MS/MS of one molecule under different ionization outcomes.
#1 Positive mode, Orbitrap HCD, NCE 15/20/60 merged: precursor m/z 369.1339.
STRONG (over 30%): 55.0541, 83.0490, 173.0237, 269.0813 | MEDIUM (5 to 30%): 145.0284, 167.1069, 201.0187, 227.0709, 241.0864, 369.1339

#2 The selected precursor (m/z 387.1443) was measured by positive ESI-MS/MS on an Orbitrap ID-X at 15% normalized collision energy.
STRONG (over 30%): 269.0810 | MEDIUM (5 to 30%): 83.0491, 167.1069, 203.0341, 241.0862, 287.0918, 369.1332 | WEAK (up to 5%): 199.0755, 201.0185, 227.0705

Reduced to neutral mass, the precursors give 386.1372 from 369.1339 as [M+H-H2O]+; 386.1370 from 387.1443 as [M+H]+.
Question: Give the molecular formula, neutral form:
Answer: C21H22O7
Question: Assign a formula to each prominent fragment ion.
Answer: from the [M+H-H2O]+ precursor, 269.0813 C16H13O4+; 173.0237 C10H5O3+; 167.1069 C10H15O2+; 83.0490 C5H7O+; 55.0541 C4H7+
Question: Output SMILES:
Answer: CC=C(C)C(=O)OC(COc1c2occc2cc2ccc(=O)oc12)C(C)(C)O
Question: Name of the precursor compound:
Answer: Tomasin
